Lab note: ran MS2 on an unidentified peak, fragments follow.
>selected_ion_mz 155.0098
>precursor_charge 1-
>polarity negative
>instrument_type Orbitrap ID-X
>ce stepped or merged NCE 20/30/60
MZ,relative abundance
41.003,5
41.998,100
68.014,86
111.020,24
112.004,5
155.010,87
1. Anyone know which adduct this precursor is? [M-H]-
2. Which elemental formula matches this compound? C5H4N2O4
3. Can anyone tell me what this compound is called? 2,4-Dihydroxypyrimidine-5-carboxylic acid
4. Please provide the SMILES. O=C(O)c1c[nH]c(=O)[nH]c1=O
